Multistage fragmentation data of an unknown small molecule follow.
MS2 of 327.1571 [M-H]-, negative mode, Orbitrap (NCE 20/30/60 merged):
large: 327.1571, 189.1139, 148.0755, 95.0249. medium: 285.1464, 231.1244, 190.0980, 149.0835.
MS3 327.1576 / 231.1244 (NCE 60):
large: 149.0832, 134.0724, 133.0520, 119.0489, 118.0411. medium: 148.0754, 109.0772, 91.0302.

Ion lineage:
C16H19N6O2-, minus C4H4N2O gives C12H15N4O-
1. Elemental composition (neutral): C16H20N6O2
2. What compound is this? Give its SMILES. CC(=O)N1CC(C(=O)Nc2cc(C(C)C)nn2-c2ncccn2)C1
